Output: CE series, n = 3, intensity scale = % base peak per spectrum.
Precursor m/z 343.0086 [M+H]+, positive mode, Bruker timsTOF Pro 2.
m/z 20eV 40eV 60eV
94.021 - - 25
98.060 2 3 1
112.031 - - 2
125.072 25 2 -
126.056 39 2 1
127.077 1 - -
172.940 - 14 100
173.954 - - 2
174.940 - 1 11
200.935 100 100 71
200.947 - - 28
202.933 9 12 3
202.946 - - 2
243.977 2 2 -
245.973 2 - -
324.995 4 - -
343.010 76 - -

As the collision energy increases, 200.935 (C7H3BrFO+) gives way to 172.940 (C6H3BrF+) as the dominant ion.
Q: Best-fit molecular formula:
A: C13H12BrFN2O3
Q: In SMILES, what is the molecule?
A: O=C(NCCN1C(=O)CCC1=O)c1cc(Br)ccc1F
